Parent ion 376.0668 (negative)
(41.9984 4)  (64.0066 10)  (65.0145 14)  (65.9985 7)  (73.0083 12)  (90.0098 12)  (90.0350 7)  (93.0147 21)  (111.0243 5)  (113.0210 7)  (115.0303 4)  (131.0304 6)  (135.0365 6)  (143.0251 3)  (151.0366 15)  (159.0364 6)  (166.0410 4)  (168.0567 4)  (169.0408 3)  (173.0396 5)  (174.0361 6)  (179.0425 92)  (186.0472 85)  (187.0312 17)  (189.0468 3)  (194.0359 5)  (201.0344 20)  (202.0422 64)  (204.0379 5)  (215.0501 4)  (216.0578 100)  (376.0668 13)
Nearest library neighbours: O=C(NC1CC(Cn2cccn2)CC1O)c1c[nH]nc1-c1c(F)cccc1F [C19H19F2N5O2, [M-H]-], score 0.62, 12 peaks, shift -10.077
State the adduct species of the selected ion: [M-H]-
Composition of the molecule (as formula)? C18H14ClF2N3O2
Assigned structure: O=C(NCC(O)c1cccc(Cl)c1)c1cn[nH]c1-c1c(F)cccc1F
Which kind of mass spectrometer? Orbitrap ID-X, MSn scans merged into one pseudo-MS2
CE: NCE 20/40/45/60 merged
